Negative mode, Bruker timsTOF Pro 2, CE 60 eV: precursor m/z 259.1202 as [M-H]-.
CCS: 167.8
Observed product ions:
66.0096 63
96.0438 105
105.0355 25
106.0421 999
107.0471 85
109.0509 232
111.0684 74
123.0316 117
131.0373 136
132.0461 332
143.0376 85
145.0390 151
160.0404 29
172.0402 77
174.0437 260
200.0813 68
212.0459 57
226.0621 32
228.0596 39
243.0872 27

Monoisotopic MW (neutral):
260.1273
Assign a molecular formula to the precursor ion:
C13H15N4O2-
What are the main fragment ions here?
132.0461 C8H6NO-, 123.0316 C4H3N4O-, 109.0509 C4H5N4-
Which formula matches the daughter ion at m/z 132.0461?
C8H6NO-
What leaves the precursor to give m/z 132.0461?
C5H9N3O
Composition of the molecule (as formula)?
C13H16N4O2
Q: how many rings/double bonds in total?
8
Identify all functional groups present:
amide, methoxy, benzene ring
Molecular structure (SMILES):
c1cc(C(=O)Nc2nc(C)nn2C)cc(OC)c1C
Compound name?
N-(1,3-dimethyl-1H-1,2,4-triazol-5-yl)-3-methoxy-4-methylbenzamide
